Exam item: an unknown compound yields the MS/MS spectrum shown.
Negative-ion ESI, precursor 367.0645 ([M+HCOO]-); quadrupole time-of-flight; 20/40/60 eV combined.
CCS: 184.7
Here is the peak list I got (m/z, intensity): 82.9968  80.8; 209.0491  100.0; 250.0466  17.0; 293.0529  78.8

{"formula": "C14H15ClN4OS", "smiles": "CC(NC(=O)N1CCc2cc(Cl)ccc2C1)c1csnn1", "name": "6-chloro-N-[1-(1,2,3-thiadiazol-4-yl)ethyl]-1,2,3,4-tetrahydroisoquinoline-2-carboxamide"}
